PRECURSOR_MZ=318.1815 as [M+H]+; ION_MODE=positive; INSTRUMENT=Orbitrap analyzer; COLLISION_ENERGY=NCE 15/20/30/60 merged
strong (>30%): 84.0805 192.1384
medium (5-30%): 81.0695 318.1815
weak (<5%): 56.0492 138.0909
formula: C17H23N3O3
smiles: COc1cncc(OC2CCCN(C(=O)C3CC=CCC3)C2)n1
